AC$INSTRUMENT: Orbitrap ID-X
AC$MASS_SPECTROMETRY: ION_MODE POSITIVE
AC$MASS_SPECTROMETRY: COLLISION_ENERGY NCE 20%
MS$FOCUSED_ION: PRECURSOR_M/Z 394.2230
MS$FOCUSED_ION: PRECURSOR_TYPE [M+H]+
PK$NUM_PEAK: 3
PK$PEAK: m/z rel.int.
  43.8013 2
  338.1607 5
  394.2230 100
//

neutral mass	393.2165
precursor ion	C22H28N5O2+
fragments	338.1607 C18H20N5O2+
formula	C22H27N5O2
rdbe	12
groups	phenol; aniline nitrogen; benzene ring; piperazine
smiles	c1(O)ccc(N2CCN(c3ccc(-n4cnn(C(C)CC)c4=O)cc3)CC2)cc1
